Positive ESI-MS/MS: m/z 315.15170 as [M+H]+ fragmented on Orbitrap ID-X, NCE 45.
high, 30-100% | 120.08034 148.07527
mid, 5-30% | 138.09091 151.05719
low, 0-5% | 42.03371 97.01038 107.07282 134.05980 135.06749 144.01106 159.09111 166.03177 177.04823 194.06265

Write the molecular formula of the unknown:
C18H22N2OS
Report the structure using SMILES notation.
Cc1ccccc1NC(=O)CN1CCC(c2cccs2)CC1
